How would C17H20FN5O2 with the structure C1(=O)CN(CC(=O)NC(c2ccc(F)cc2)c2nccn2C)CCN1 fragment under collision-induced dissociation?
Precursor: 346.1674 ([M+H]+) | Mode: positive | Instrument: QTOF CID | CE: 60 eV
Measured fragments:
189.0826 999
148.0561 795
188.0751 621
128.0502 236
121.0453 226
173.0516 185
174.0588 167
101.0389 163
85.0767 148
162.0715 127
161.0642 51
169.0770 46
187.0670 44
133.0451 41
